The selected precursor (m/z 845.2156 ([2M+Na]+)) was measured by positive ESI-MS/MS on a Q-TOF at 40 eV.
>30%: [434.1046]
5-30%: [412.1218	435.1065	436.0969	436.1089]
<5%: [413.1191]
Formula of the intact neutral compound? C22H21NO5S.
